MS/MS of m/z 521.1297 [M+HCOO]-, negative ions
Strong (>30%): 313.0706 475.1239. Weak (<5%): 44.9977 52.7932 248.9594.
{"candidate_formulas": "C23H24O11 (-0.8 ppm), C26H27Cl2FO3 (-1.3 ppm), C18H23F6N2O4P (+3.2 ppm), C15H25ClN10O2S2 (+4.8 ppm); 195 CHNOPSFCl formulas within 5 ppm", "formula": "C23H24O11", "neutral_losses": "CH2O2 (formic acid from the adduct) to 475.1239", "class": "Flavonoids", "smiles": "COc1ccc(-c2cc(=O)c3c(O)c(OC)c(OC4OC(CO)C(O)C(O)C4O)cc3o2)cc1", "name": "linaroside", "reported_from": "Linaria sessilis, Linaria kokanica, Lantana camara, Linaria kurdica", "instrument": "Orbitrap ID-X", "collision_energy": "20% (normalized)"}
